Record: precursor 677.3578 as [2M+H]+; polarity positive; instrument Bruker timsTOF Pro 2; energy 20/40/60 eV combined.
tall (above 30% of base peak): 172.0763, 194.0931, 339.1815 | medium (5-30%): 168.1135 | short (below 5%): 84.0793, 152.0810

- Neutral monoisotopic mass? 338.1743
- Deduce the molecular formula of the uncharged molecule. C19H22N4O2
- Ion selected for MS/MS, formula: C38H45N8O4+
- What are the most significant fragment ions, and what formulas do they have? 339.1815 C19H23N4O2+; 194.0931 C9H12N3O2+; 172.0763 C11H10NO+; 168.1135 C8H14N3O+
- Annotated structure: Cc1cc(C)c2cc(C(=O)N3CCCC(c4noc(C)n4)C3)[nH]c2c1
